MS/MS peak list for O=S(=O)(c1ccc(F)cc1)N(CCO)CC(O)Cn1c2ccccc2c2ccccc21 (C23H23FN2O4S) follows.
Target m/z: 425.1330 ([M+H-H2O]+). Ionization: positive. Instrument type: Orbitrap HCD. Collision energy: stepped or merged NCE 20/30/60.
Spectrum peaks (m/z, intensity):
180.080|100.0 <C13H10N+>;266.142|82.8 <C17H18N2O+>;167.072|67.1;340.075|34.3
